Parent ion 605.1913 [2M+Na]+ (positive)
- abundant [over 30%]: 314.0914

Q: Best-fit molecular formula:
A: C17H13N3O2
Q: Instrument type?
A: Bruker timsTOF Pro 2
Q: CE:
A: 60 eV
Q: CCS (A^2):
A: 265.3
